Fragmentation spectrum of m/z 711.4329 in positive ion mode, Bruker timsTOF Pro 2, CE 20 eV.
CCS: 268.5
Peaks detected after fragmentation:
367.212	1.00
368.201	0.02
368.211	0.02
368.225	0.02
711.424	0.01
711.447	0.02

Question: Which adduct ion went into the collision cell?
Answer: [2M+Na]+
Question: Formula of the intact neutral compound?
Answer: C19H28N4O2
